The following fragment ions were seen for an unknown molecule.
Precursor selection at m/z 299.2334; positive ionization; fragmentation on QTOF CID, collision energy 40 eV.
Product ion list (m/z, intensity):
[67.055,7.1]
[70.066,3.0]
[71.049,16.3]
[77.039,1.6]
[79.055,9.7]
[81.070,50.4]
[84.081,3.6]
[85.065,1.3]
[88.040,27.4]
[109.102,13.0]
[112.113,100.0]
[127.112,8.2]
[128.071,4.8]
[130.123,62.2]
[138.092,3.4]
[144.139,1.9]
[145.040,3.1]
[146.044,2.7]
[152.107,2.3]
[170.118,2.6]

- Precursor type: [M+H]+
- Which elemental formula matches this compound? C16H30N2O3
- Proposed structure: CC(CCC1CCCO1)NC(=O)N(C)CC1CCCC1O
